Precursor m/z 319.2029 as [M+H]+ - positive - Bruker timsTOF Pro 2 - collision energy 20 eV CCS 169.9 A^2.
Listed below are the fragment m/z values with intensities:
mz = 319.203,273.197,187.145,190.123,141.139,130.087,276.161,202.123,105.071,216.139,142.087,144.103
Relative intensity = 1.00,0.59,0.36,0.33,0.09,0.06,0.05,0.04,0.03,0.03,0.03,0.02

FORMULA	C18H26N2O3
FRAGMENTS	273.197 C17H25N2O+, 190.123 C12H16NO+, 187.145 C9H19N2O2+
SMILES	CCC(C(=O)O)N1CCCN(C(=O)CCc2ccccc2)CC1
